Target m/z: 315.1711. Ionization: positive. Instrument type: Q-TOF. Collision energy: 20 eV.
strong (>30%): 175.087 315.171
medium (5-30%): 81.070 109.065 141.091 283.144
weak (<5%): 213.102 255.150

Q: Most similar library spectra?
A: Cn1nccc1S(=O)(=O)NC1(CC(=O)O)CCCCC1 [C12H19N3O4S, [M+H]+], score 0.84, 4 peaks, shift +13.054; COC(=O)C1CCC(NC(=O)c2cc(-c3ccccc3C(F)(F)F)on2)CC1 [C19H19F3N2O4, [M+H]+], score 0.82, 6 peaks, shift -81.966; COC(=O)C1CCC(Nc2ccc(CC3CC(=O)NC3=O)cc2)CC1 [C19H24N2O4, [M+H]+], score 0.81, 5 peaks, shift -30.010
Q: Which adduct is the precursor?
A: [M+H]+
Q: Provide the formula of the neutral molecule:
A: C18H22N2O3
Q: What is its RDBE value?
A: 9
Q: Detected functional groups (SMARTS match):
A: ester, methoxy, aniline nitrogen, benzene ring
Q: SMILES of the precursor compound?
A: COC(=O)C1CCC(Nc2cccc(-c3nc(C)co3)c2)CC1
